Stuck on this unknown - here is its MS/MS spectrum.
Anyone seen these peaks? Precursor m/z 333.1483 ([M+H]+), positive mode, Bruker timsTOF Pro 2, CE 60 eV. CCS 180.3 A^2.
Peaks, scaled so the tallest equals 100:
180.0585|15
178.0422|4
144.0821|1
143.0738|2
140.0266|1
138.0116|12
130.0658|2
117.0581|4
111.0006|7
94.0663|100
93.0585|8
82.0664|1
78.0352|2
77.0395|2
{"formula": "C17H21ClN4O", "groups": "aniline nitrogen; urea; benzene ring; pyrrolidine; aryl chloride", "smiles": "Cn1cccc1CNC(=O)NC1CCN(c2ccc(Cl)cc2)C1"}
